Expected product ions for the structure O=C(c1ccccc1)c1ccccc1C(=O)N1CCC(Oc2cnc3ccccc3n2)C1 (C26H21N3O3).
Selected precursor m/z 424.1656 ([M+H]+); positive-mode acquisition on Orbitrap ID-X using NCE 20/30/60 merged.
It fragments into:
m/e,I(rel),assignment
152.0616,33,C12H8+
153.0696,101,C12H9+
209.0597,1000,C14H9O2+
278.1179,70,C18H16NO2+
424.1662,44,C26H22N3O3+
